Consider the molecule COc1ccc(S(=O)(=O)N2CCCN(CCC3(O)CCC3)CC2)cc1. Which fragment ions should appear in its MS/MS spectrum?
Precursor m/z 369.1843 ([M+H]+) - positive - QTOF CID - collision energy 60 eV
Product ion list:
171.0117/1.000, 107.0497/0.889, 111.0924/0.755, 123.0448/0.606, 77.0391/0.483, 82.0656/0.358, 112.0997/0.294, 92.0262/0.245, 155.0172/0.206, 135.0562/0.201, 113.1079/0.188, 84.0811/0.130, 97.0766/0.112, 240.0696/0.080, 83.0732/0.069, 79.0548/0.066
CCS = 186.2
